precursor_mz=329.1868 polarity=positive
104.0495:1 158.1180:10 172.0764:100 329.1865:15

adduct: [M+H]+
formula: C19H24N2O3
smiles: Cc1oc(-c2ccccc2)nc1CN1C(C)CC(C(=O)O)CC1C
name: 2,6-dimethyl-1-[(5-methyl-2-phenyl-1,3-oxazol-4-yl)methyl]piperidine-4-carboxylic acid
instrument: Bruker timsTOF Pro 2
collision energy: 20 eV
ccs: 182.6
